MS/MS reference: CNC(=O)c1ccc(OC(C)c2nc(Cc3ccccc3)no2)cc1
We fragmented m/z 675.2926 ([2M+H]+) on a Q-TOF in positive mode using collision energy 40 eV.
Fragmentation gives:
91.0548	6	C7H7+
133.0762	3	C8H9N2+
152.0708	5	C8H10NO2+
159.0923	3	C10H11N2+
178.0857	7	C10H12NO2+
307.1074	11	C18H15N2O3+
338.1503	100	C19H20N3O3+
